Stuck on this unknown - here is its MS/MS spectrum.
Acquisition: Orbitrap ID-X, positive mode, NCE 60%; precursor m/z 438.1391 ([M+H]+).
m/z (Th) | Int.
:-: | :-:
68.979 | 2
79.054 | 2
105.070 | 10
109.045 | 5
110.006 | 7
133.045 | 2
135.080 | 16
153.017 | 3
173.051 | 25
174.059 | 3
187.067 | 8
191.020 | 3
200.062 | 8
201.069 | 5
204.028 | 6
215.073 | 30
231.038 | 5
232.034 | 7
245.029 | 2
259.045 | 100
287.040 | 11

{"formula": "C22H20FN5O2S", "smiles": "c1cc(F)ccc1-c1ccc2nnc(SCC(=O)NCCc3ccccc3OC)n2n1"}
